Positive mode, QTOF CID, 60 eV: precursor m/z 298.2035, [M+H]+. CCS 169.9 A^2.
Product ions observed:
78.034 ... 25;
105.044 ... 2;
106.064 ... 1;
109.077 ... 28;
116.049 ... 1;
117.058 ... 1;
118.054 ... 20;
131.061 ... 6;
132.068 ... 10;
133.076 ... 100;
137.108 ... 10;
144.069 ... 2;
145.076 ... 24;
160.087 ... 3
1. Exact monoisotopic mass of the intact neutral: 297.1953
2. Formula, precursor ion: C17H24N5+
3. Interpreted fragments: 145.076 C9H9N2+, 137.108 C8H13N2+, 133.076 C8H9N2+, 132.068 C8H8N2+, 131.061 C8H7N2+, 118.054 C7H6N2+, 109.077 C6H9N2+, 78.034 C5H4N+
4. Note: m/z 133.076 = C8H9N2+
5. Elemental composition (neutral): C17H23N5
6. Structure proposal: CCn1nc(C)c(CNCc2c(C)nc3ccccn23)c1C
